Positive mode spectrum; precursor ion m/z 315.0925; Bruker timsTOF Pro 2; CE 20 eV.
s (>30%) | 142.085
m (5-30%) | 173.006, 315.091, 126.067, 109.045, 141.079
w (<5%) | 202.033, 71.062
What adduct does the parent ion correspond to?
[M+H]+
Proposed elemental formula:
C12H15FN4O3S
Molecular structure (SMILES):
Cc1ccc(S(=O)(=O)NCc2nc(N(C)C)no2)cc1F
Which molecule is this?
N-{[3-(dimethylamino)-1,2,4-oxadiazol-5-yl]methyl}-3-fluoro-4-methylbenzene-1-sulfonamide
